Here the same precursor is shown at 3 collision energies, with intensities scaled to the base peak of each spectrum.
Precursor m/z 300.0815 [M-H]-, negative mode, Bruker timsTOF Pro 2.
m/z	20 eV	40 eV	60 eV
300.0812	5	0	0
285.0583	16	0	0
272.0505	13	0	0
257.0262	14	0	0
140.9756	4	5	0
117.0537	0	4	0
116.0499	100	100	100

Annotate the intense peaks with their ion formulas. 285.0583 C14H11N3O2S-, 272.0505 C13H10N3O2S-, 257.0262 C12H7N3O2S-, 116.0499 C8H6N-
Top-ranked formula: C15H15N3O2S
Candidate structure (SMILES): COc1cnc(NC(=O)N2C3CCC2c2ccccc23)s1
What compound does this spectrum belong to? N-(5-methoxy-1,3-thiazol-2-yl)-11-azatricyclo[6.2.1.0,2,7]undeca-2,4,6-triene-11-carboxamide
